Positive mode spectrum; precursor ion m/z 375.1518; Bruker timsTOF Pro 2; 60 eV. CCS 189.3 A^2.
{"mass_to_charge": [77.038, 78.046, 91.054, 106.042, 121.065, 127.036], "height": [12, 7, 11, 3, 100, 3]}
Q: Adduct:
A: [M+H]+
Q: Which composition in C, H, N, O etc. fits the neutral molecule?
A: C20H20F2N2O3
Q: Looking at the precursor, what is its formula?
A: C20H21F2N2O3+
Q: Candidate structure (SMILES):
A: COc1ccc(CN2CCC(NC(=O)Cc3cccc(F)c3F)C2=O)cc1
